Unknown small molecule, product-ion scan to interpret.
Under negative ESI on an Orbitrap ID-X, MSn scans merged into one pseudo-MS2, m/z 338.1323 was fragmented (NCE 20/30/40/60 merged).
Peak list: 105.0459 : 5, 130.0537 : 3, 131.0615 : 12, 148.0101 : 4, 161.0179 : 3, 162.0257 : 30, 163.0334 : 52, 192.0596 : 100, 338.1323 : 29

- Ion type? [M-H]-
- State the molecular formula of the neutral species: C19H21N3OS
- What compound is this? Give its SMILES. CCC(C(=O)NCCc1ncc(-c2cccs2)[nH]1)c1ccccc1
